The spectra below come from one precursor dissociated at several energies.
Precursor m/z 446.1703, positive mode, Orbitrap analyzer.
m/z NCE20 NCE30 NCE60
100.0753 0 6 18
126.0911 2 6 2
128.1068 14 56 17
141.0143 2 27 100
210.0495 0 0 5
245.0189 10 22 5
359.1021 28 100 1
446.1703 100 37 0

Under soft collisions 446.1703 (C23H26F2N3O2S+) leads; under hard collisions 141.0143 (C7H3F2O+) leads.
What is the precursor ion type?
[M+H]+
Q: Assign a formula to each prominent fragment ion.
359.1021 C19H17F2N2OS+; 141.0143 C7H3F2O+; 128.1068 C7H14NO+; 100.0753 C5H10NO+
Neutral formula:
C23H25F2N3O2S
Inferred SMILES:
Cc1ccc(C)c2sc(N(CCCN3CCOCC3)C(=O)c3ccc(F)cc3F)nc12
